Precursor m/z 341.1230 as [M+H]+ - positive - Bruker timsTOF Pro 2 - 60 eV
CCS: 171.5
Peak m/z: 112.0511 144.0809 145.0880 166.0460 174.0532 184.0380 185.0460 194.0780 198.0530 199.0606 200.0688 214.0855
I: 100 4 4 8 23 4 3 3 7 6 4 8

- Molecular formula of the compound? C15H15F3N4O2
- Structure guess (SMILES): Cn1cnn(CC(=O)N2CCCc3c2cccc3C(F)(F)F)c1=O
